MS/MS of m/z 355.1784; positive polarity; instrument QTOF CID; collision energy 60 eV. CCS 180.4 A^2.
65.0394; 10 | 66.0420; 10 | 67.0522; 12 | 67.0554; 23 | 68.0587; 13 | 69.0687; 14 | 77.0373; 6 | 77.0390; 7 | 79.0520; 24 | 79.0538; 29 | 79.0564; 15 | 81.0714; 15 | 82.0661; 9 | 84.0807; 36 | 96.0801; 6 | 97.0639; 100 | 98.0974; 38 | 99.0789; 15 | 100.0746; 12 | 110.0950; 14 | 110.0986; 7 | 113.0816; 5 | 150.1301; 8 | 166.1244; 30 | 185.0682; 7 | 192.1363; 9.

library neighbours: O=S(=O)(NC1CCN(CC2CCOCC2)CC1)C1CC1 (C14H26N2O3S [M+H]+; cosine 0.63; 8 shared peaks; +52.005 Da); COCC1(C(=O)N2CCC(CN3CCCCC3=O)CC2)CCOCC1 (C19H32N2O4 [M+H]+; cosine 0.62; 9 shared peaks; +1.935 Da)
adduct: [M+Na]+
candidate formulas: C12H22F2N8O (+2.2 ppm), C19H25FN2O2 (-2.5 ppm), C20H29O2P (-4.0 ppm); 27 CHNOPSFCl formulas within 10 ppm
formula: C19H25FN2O2
precursor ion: C19H25FN2NaO2+
fragments: 98.0974 C6H12N+; 97.0639 C6H9O+; 84.0807 C5H10N+; 79.0538 C6H7+; 67.0554 C5H7+
smiles: NC(=O)C(CNC1C2CCOC2C12CCC2)Cc1ccc(F)cc1
name: 2-[(4-fluorophenyl)methyl]-3-({4-oxaspiro[bicyclo[3.2.0]heptane-6,1'-cyclobutan]-7-yl}amino)propanamide
